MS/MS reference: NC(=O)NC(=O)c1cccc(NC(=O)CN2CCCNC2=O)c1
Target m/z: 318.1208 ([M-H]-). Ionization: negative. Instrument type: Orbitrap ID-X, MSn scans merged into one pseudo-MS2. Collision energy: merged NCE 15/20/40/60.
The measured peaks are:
m/z:41.998 height:93 | m/z:111.020 height:2 | m/z:135.056 height:27 | m/z:139.051 height:15 | m/z:161.036 height:78 | m/z:204.078 height:3 |
m/z:232.109 height:16 | m/z:275.115 height:100 | m/z:301.094 height:10 | m/z:318.118 height:9
